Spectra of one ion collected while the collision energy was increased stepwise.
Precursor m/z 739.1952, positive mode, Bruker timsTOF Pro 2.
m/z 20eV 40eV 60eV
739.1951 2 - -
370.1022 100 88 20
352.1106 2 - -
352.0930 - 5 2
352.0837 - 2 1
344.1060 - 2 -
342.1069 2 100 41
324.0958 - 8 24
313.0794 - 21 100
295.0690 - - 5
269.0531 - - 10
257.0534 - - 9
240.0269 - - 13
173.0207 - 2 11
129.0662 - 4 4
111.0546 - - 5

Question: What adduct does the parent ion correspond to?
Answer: [2M+H]+
Question: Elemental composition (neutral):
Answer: C16H14F3N3O4
Question: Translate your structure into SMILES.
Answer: O=C1CN(C(=O)c2cc(-c3ccccc3C(F)(F)F)on2)CC(CO)N1
